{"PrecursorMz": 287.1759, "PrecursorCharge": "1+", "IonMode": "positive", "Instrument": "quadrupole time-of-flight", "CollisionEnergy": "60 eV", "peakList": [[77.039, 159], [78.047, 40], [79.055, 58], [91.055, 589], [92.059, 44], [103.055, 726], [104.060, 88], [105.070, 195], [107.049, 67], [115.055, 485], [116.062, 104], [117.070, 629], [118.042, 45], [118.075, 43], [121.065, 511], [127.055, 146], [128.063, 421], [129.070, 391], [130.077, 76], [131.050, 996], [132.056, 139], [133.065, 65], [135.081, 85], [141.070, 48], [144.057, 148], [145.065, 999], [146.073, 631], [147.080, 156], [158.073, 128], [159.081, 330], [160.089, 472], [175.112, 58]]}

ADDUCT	[M+H]+
NEUTRAL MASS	286.1681
PRECURSOR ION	C17H23N2O2+
FRAGMENTS	145.065 C10H9O+; 131.050 C9H7O+; 103.055 C8H7+
DIAGNOSTIC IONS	91.055 = benzyl/tropylium
FORMULA	C17H22N2O2
RDBE	8
GROUPS	amide, methoxy, nitrile, benzene ring
SMILES	O=C(NCC1CCCc2cc(OC)ccc21)C(C)(C)C#N
